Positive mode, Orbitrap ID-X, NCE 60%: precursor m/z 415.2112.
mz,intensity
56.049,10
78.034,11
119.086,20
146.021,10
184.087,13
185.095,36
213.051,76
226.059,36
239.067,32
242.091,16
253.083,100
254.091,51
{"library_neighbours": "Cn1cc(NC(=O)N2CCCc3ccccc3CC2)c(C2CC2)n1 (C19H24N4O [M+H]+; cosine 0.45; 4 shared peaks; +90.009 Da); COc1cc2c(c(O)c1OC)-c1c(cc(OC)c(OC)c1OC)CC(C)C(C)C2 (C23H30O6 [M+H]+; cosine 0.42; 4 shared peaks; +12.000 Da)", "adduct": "[M+H]+", "neutral_mass": "414.2031", "candidate_formulas": "C22H32F2O3S (-0.2 ppm), C18H31FN6S2 (+0.9 ppm), C23H25F3N4 (+1.9 ppm), C25H26N4O2 (-4.0 ppm); 50 CHNOPSFCl formulas within 5 ppm", "formula": "C23H25F3N4", "smiles": "FC(F)(F)c1c(CN2CCC(c3ccccc3)CC2)ccn2c(CC3CC3)nnc12"}
